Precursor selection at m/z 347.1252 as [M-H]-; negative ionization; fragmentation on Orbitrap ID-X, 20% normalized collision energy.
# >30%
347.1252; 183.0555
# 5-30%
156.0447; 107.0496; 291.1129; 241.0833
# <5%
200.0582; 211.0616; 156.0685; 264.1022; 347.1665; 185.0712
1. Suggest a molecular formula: C18H16N6O2
2. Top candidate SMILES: CC1=C(C(=O)OCc2ccccc2)C(c2ccccn2)n2nnnc2N1
